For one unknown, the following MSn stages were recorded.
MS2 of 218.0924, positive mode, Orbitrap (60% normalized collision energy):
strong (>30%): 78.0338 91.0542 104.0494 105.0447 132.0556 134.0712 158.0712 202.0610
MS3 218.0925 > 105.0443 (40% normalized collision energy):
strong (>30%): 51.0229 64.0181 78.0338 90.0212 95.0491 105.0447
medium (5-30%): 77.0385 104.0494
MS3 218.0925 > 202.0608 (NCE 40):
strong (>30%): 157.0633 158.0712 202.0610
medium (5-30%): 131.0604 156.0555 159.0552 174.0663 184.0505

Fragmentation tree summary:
C11H12N3O2+ -(CH4)-> C10H8N3O2+
ADDUCT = [M+H]+
FORMULA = C11H11N3O2
SMILES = Cn1ncc2c(C(=O)O)cc(C3CC3)nc21
